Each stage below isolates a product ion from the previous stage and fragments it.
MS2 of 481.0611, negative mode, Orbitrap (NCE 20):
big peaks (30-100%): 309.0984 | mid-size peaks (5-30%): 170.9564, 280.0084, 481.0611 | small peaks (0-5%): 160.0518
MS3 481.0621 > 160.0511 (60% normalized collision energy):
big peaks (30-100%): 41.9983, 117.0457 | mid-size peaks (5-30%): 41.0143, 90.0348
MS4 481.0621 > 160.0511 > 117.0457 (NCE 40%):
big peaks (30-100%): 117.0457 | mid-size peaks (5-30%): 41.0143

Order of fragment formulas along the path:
C21H18BrN6O3- -(C13H12BrN3O2)-> C8H6N3O- -(CHNO)-> C7H5N2-
What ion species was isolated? [M-H]-
Which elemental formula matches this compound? C21H19BrN6O3
Class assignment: Organic acids and derivatives > Carboxylic acids and derivatives > Amino acids, peptides, and analogues
Top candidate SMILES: NC(=O)c1nn(CC(=O)N2C(C(=O)Nc3cccc(Br)n3)CC3CC32)c2ccccc12
Common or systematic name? Complement factor D-IN-1
